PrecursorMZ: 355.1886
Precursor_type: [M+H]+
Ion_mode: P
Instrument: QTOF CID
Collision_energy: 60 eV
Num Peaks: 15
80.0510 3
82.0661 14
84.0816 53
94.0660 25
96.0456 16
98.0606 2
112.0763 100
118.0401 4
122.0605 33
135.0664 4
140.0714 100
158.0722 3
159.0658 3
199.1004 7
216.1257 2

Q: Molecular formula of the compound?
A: C18H22N6O2
Q: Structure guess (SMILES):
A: Cc1nc(C#N)cc(N2CC3CC2CN3C(=O)CC2CCN(C)C2=O)n1
